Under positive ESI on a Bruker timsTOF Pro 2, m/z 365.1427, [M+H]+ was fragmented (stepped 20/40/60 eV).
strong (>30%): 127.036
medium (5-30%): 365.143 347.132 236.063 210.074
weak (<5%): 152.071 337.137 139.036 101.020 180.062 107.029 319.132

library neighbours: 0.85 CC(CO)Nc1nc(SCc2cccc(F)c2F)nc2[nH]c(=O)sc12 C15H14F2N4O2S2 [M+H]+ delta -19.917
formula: C17H18F2N4O3
fragments: 347.132 C17H17F2N4O2+; 236.063 C11H8F2N3O+; 127.036 C7H5F2+
smiles: Cc1c(C(=O)N2CCCC(C(=O)O)C2)nnn1Cc1ccc(F)cc1F
name: 1-{1-[(2,4-difluorophenyl)methyl]-5-methyl-1H-1,2,3-triazole-4-carbonyl}piperidine-3-carboxylic acid
